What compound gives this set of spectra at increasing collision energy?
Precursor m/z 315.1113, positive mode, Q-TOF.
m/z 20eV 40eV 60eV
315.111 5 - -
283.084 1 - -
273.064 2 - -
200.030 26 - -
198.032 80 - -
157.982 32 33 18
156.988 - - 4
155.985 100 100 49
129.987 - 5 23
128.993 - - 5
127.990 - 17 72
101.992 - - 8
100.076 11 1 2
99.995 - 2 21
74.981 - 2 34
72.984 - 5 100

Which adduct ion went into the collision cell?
[M+H]+
Major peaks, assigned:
198.032 C9H9ClNO2+, 155.985 C6H3ClNO2+, 127.990 C5H3ClNO+, 100.076 C5H10NO+, 99.995 C4H3ClN+
Formula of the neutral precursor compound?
C14H19ClN2O4
Translate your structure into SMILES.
COC(=O)CCCNC(=O)c1cnc(OC(C)C)c(Cl)c1
Compound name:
methyl 4-{[5-chloro-6-(propan-2-yloxy)pyridin-3-yl]formamido}butanoate
